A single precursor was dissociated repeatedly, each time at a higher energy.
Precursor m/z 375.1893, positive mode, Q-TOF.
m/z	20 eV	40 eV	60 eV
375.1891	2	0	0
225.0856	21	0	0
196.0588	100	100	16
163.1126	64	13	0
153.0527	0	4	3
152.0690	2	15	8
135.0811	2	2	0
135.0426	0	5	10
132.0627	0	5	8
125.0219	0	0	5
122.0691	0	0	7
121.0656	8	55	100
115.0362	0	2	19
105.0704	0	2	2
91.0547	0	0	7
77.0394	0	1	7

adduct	[M+H]+
fragments	225.0856 C8H12F3N2O2+, 196.0588 C7H9F3NO2+, 152.0690 C6H9F3N+, 135.0426 C6H6F3+, 115.0362 C3H6F3O+
formula	C18H25F3N2O3
smiles	CCCOc1ccc(CNC(=O)N2CCC(O)(C(F)(F)F)CC2)c(C)c1
